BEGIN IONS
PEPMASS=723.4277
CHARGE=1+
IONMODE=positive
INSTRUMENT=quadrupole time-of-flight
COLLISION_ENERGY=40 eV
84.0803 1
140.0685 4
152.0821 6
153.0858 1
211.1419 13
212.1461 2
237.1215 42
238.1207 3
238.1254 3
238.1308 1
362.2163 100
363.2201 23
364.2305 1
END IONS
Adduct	[2M+H]+
Neutral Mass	361.2089
Formula	C16H26F3N5O
Fragments	362.2163 C16H27F3N5O+, 211.1419 C9H18F3N2+, 152.0821 C7H10N3O+
Smiles	CCCn1cc(NC(=O)N2CCC(CN(CC)CC(F)(F)F)C2)cn1
